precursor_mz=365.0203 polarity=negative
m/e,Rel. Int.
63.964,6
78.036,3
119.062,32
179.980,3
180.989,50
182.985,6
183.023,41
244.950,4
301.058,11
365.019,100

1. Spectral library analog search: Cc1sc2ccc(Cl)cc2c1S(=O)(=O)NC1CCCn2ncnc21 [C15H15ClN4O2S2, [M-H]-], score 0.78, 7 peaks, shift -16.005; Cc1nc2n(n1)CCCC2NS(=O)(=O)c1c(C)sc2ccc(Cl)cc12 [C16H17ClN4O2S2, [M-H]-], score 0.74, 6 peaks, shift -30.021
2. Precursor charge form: [M-H]-
3. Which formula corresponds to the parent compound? C16H15ClN2O2S2
4. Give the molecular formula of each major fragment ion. 244.950 C9H6ClO2S2-, 183.023 C7H7N2O2S-, 180.989 C9H6ClS-, 119.062 C7H7N2-, 63.964 O2S-
5. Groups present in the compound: sulfonamide; benzene ring; pyridine; thiophene; aryl chloride
6. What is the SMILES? Cc1sc2ccc(Cl)cc2c1S(=O)(=O)NC(C)c1ccccn1
7. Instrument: Bruker timsTOF Pro 2
8. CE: 20/40/60 eV combined
9. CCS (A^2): 176.3
